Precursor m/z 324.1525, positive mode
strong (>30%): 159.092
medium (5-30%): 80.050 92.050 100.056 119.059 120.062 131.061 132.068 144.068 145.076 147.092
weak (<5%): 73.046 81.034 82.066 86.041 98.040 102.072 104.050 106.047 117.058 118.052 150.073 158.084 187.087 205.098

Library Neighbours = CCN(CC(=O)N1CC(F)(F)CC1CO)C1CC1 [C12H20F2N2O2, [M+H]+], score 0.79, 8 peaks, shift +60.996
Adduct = [M+H]+
Candidate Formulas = C11H17N9O3 (-0.7 ppm), C16H19F2N3O2 (+2.1 ppm), C15H24ClF2NO2 (-3.5 ppm), C19H18FN3O (+5.7 ppm); 34 CHNOPSFCl formulas within 10 ppm
Formula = C16H19F2N3O2
Fragments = 159.092 C10H11N2+; 147.092 C9H11N2+; 145.076 C9H9N2+; 132.068 C8H8N2+; 131.061 C8H7N2+; 120.062 C5H8F2N+; 119.059 C7H7N2+; 100.056 C5H7FN+
Name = 1-[4,4-difluoro-2-(hydroxymethyl)pyrrolidin-1-yl]-2-(2-ethyl-1H-1,3-benzodiazol-1-yl)ethan-1-one
Smiles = CCc1nc2ccccc2n1CC(=O)N1CC(F)(F)CC1CO
Instrument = Bruker timsTOF Pro 2
Collision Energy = 60 eV
Ccs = 173.6
